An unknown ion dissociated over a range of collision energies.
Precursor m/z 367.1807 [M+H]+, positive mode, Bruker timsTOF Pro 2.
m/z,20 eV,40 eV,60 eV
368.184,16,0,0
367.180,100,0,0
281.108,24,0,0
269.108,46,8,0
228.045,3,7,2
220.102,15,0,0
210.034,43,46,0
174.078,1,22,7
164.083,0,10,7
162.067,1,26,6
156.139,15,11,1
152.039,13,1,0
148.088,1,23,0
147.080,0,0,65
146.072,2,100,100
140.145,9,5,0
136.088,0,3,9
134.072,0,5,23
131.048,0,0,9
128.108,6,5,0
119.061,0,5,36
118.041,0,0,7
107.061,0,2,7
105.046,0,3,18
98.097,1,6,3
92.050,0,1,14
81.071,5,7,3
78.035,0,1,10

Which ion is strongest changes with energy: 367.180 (C17H27N4O3S+) at the low end, 146.072 (C8H8N3+) at the high end.
Q: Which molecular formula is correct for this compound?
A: C17H26N4O3S
Q: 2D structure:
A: S(=O)(=O)(c1cnc2c(c1)c(C)nn2C)N(CCC)CC1CCCCO1
Q: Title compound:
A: 1,3-dimethyl-N-[(oxan-2-yl)methyl]-N-propyl-1H-pyrazolo[3,4-b]pyridine-5-sulfonamide
